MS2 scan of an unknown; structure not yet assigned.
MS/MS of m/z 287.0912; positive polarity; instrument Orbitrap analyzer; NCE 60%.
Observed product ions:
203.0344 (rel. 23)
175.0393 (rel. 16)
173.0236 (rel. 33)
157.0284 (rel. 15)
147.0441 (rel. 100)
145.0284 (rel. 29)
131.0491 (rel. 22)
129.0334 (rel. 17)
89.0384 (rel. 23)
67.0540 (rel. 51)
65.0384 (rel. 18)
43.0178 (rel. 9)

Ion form [M+H]+; neutral M computed as 287.0912 - 1.0073 = 286.0839.
Against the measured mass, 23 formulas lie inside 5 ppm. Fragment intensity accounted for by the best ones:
C14H16F2O2S +0.1 ppm, 96%
C16H14O5 -0.7 ppm, 100%
C7H16FN4O5P -1.1 ppm, 94%
C9H14N6O3S -3.1 ppm, 96%
C9H11FN6O4 +4.7 ppm, 100%
Fragment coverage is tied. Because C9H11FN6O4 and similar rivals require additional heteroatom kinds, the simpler C16H14O5 is chosen (-0.7 ppm; RDBE 10).
Fragments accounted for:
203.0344 C11H7O4+, loss of C5H8O
175.0393 C10H7O3+, loss of C6H8O2
173.0236 C10H5O3+, loss of C6H10O2
157.0284 C10H5O2+, loss of C6H10O3
67.0540 C5H7+, loss of C11H8O5
65.0384 C5H5+, loss of C11H10O5
43.0178 C2H3O+, loss of C14H12O4
Spectrum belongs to Heraclenin (C16H14O5); structure given as CC1(C)OC1COc1c2occc2cc2ccc(=O)oc12.
Biosynthetic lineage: Shikimates and Phenylpropanoids; Coumarins; Furocoumarins
